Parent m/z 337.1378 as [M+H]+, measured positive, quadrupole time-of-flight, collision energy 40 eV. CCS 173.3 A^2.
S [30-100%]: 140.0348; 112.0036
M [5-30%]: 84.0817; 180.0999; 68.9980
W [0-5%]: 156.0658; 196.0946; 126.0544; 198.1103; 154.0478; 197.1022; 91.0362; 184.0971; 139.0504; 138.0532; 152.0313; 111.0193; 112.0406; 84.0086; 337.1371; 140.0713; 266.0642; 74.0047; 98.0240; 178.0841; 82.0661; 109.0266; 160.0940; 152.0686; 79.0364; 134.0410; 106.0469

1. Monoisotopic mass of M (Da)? 336.1297
2. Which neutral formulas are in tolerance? C14H19F3N2O4 (+2.5 ppm), C17H18F2N2O3 (+5.9 ppm), C12H17ClN10 (-6.2 ppm), C10H21F4N4O2P (-9.8 ppm); 65 CHNOPSFCl formulas within 10 ppm
3. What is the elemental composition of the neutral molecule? C14H19F3N2O4
4. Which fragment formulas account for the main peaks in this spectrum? 196.0946 C8H13F3NO+, 180.0999 C8H13F3N+, 140.0348 C6H6NO3+, 126.0544 C6H8NO2+, 84.0817 C5H10N+
5. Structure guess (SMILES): CCOc1cc(C(=O)N2CC(C)(C)OC(C)(C(F)(F)F)C2)on1
